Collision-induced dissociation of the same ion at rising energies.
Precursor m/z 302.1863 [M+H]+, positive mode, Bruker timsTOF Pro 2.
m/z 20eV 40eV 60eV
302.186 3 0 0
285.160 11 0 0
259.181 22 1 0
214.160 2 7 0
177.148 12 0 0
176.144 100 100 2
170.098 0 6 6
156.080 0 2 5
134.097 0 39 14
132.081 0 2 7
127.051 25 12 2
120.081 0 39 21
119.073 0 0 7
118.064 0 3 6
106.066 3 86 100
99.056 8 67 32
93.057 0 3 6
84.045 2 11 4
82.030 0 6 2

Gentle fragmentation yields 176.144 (C12H18N+) as the main ion, while stronger fragmentation makes 106.066 (C7H8N+) the main ion.
Interpreted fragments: 285.160 C17H21N2O2+; 259.181 C16H23N2O+; 176.144 C12H18N+; 127.051 C5H7N2O2+; 106.066 C7H8N+; 99.056 C4H7N2O+; 84.045 C4H6NO+
What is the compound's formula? C17H23N3O2
Identify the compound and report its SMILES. CCC1(CC)CN(C(=O)C2(NC(N)=O)CC2)c2ccccc21
